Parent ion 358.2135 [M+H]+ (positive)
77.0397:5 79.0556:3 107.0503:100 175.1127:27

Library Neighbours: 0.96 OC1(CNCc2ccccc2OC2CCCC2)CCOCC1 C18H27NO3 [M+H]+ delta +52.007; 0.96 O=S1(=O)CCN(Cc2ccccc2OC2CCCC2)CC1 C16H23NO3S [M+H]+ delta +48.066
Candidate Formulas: C14H33Cl2N5O (0.0 ppm), C20H27N3O3 (+2.7 ppm), C17H29ClFN5 (-9.3 ppm), C13H32N3O6P (+9.4 ppm); 41 CHNOPSFCl formulas within 10 ppm
Formula: C20H27N3O3
Fragments: 175.1127 C12H15O+; 107.0503 C7H7O+; 77.0397 C6H5+
Smiles: c1(OC2CCCC2)cccc(CN2CC(C)OC(c3nnc(C)o3)C2)c1
Instrument: Bruker timsTOF Pro 2
Collision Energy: 40 eV
Ccs: 199.3
